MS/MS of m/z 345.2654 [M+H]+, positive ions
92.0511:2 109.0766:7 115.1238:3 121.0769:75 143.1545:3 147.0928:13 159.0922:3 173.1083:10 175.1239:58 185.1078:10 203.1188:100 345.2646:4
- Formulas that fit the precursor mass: C20H32N4O (+1.5 ppm), C17H33FN4O2 (-1.8 ppm), C20H40S2 (+2.8 ppm), C19H37ClN2O (-3.8 ppm); 11 CHNOPSFCl formulas within 10 ppm
- Neutral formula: C20H32N4O
- Assign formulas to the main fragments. 203.1188 C12H15N2O+, 175.1239 C11H15N2+, 121.0769 C7H9N2+
- Substructure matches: amide; tertiary amine; pyridine; piperidine; pyrrolidine
- Identify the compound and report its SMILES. CCN(CC)C1CCN(C(=O)C2CCN(c3ccc(C)cn3)CC2)C1
- Instrument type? Bruker timsTOF Pro 2
- Energy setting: 40 eV
- Collision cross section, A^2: 190.3
